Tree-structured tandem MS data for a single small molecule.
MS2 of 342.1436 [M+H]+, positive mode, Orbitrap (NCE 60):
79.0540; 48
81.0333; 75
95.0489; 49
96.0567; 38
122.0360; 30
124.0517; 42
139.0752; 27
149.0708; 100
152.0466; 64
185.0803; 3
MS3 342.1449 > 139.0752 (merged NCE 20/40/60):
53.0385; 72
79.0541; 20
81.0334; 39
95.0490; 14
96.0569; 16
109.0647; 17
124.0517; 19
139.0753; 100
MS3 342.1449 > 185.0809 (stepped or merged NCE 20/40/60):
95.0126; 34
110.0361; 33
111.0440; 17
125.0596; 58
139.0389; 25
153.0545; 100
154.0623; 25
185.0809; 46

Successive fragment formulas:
C18H20N3O4+ -(C10H9N3O2)-> C8H11O2+
1. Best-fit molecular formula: C18H19N3O4
2. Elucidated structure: c1c(C=Nn2c(C)cc(C)c(C#N)c2=O)cc(OC)c(OC)c1OC
3. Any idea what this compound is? 4,6-dimethyl-2-oxo-1-{[(1E)-(3,4,5-trimethoxyphenyl)methylene]amino}-1,2-dihydropyridine-3-carbonitrile
